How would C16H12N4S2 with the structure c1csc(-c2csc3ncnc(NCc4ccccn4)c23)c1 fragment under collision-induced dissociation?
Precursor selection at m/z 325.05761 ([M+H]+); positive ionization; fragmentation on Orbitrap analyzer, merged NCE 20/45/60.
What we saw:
325.05771  100 <C16H13N4S2+>
308.03135  8 <C16H10N3S2+>
233.00782  10 <C10H7N3S2+>
231.99986  19 <C10H6N3S2+>
205.99664  8
110.05986  99
92.04923  31 <C6H6N+>
65.03834  37
